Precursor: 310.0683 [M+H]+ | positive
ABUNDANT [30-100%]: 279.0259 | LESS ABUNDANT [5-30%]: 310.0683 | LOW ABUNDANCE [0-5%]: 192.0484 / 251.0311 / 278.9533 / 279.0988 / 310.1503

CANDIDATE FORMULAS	C10H16NO8P (-1.1 ppm), C7H14F3N3O5S (+1.3 ppm), C13H15N3O2S2 (+1.5 ppm); 36 CHNOPSFCl formulas within 5 ppm
FORMULA	C13H15N3O2S2
FRAGMENTS	279.0259 C12H11N2O2S2+
NEUTRAL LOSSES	CH5N (methylamine) to 279.0259
SMILES	CNC(=O)CSc1nc2sc3c(c2c(=O)[nH]1)CCCC3
NAME	N-methyl-2-[(4-oxo-5,6,7,8-tetrahydro-3H-[1]benzothiolo[2,3-d]pyrimidin-2-yl)sulfanyl]acetamide
INSTRUMENT	Orbitrap ID-X
COLLISION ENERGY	15% (normalized)
